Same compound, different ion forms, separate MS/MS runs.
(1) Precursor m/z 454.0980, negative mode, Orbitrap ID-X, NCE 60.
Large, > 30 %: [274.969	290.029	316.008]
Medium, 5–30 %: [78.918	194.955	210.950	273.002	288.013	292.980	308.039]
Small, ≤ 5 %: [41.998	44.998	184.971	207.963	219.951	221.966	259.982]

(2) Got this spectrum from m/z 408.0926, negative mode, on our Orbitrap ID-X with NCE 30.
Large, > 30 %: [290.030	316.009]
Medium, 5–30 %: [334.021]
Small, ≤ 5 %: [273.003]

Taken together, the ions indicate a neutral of 409.0998 from 454.0980 as [M+HCOO]-; 409.0999 from 408.0926 as [M-H]-.
1. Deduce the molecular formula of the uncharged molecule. C18H24BrN3O3
2. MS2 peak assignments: from the [M+HCOO]- precursor, 316.008 C14H11BrN3O-; 290.029 C13H13BrN3-; 288.013 C13H11BrN3-; 273.002 C13H10BrN2-; 78.918 Br-
3. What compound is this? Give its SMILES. CC(C)(C)OC(=O)N1C2CCC(C2)C1C(=O)Nc1ccc(Br)cc1N
